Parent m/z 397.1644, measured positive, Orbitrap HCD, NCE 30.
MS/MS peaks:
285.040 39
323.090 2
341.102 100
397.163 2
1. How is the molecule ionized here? [M+H-H2O]+
2. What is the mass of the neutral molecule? 414.1679
3. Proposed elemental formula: C23H26O7
4. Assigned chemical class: Benzopyrans
5. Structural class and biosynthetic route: Shikimates and Phenylpropanoids > Xanthones > Plant xanthones
6. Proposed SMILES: CC(C)=CCc1c(O)cc2oc3cc(O)c(O)c(CCC(C)(C)O)c3c(=O)c2c1O
7. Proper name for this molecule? Garcinone C
